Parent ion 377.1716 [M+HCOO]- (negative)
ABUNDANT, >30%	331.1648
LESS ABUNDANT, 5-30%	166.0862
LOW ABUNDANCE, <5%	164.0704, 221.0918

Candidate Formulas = C18H24N2O4 (-0.6 ppm), C15H28ClF3O2 (+1.2 ppm), C12H25N6O3P (+2.5 ppm); 20 CHNOPSFCl formulas within 5 ppm
Formula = C18H24N2O4
Fragments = 331.1648 C18H23N2O4-
Smiles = N(C(=O)CNC(=O)C1CCCCC1)c1ccc(C(=O)OC)cc1C
Instrument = Orbitrap ID-X
Collision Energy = NCE 20
